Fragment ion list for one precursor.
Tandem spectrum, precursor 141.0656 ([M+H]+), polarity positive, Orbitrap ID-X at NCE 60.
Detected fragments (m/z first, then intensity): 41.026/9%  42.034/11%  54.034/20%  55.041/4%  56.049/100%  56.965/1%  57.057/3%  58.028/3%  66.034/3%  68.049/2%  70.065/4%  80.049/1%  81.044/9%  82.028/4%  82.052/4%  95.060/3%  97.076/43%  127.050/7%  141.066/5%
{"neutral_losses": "CO2 (carbon dioxide) to 97.076", "formula": "C6H8N2O2", "groups": "carboxylic acid, imidazole", "smiles": "Cc1ncc(C(=O)O)n1C"}
